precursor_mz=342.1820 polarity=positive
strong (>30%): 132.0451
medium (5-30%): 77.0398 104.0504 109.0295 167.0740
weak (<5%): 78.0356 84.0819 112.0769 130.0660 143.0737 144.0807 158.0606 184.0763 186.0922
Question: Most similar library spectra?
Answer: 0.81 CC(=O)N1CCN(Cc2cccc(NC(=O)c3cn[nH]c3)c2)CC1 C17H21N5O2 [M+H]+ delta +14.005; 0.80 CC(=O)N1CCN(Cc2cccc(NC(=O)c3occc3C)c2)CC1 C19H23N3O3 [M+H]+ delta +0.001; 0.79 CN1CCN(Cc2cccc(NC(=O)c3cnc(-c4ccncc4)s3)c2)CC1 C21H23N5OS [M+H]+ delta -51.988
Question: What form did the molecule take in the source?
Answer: [M+H]+
Question: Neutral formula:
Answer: C19H23N3O3
Question: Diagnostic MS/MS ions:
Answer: 84.0819 = tetrahydropyridinium (piperidine type), 77.0398 = phenyl
Question: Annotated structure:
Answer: Cc1ccoc1C(=O)Nc1ccccc1CN1CCCC(C(N)=O)C1
Question: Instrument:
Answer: Bruker timsTOF Pro 2
Question: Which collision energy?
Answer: 60 eV
Question: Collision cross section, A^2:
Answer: 181.5
